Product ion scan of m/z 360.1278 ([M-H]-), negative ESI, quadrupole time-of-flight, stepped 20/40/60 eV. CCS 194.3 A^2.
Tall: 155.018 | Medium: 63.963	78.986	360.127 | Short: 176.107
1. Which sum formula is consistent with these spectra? C19H23NO4S
2. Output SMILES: CCCOc1ccc(CNC(=O)c2ccccc2S(C)(=O)=O)c(C)c1
